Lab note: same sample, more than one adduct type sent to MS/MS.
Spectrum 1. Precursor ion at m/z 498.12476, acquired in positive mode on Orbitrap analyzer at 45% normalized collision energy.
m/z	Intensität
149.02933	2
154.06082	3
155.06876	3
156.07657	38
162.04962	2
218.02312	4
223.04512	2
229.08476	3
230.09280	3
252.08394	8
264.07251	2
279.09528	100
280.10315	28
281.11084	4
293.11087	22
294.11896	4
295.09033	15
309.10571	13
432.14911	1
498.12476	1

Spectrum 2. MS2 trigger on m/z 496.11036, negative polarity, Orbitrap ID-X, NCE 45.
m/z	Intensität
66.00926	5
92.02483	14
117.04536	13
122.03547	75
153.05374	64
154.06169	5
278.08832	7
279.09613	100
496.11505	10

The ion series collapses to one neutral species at 497.1175 from 498.12476 as [M+H]+; 497.1176 from 496.11036 as [M-H]-.
Give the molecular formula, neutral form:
C23H23N5O4S2
Peak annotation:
from the [M-H]- precursor, 279.09613 C17H15N2S-, 154.06169 C6H8N3O2-, 122.03547 C5H4N3O-, 92.02483 C4H2N3-
Structure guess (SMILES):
CCc1ccc(-c2csc(Nc3ccc(S(=O)(=O)Nc4cc(OC)nc(OC)n4)cc3)n2)cc1
